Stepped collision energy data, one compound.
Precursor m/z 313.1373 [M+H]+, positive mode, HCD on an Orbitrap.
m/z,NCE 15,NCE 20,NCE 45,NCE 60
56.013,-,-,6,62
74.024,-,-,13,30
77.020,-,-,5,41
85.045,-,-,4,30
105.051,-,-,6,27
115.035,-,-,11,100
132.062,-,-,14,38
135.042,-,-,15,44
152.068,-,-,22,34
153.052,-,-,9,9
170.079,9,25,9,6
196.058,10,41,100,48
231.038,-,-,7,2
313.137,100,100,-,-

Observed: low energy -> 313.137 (C12H20F3N2O4+) base peak; high energy -> 115.035 (C6H5F2+) base peak.
Major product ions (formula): 196.058 C7H9F3NO2+; 170.079 C6H11F3NO+; 152.068 C6H9F3N+; 135.042 C6H6F3+; 132.062 C6H8F2N+; 115.035 C6H5F2+; 105.051 C5H7F2+; 77.020 C3H3F2+
What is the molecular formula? C12H19F3N2O4
Candidate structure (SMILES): O=C(NCC1COCCO1)N1CCC(O)(C(F)(F)F)CC1
Name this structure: N-[(1,4-dioxan-2-yl)methyl]-4-hydroxy-4-(trifluoromethyl)piperidine-1-carboxamide
